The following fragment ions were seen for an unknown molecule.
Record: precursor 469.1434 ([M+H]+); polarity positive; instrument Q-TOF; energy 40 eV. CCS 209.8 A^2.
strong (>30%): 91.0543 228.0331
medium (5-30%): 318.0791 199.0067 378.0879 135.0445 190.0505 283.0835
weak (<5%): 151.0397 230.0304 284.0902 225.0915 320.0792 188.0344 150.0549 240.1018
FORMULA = C24H24N2O6S
SMILES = c12cc(NC(=O)c3ccc(OC)c(S(=O)(=O)N(C)Cc4ccccc4)c3)ccc1OCCO2
NAME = 3-[benzyl(methyl)sulfamoyl]-N-(2,3-dihydro-1,4-benzodioxin-6-yl)-4-methoxybenzamide
